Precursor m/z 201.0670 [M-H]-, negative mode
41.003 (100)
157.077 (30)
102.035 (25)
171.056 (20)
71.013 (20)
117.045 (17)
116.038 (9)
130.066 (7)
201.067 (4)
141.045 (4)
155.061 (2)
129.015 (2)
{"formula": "C11H10N2O2", "fragments": "171.056 C10H7N2O-, 157.077 C10H9N2-, 130.066 C9H8N-, 117.045 C7H5N2-, 116.038 C7H4N2-, 102.035 C7H4N-, 71.013 C3H3O2-, 41.003 C2HO-", "groups": "carboxylic acid, aniline nitrogen, nitrile, benzene ring", "smiles": "N#Cc1ccccc1N1CC(C(=O)O)C1", "instrument": "Orbitrap ID-X", "collision_energy": "NCE 30%"}
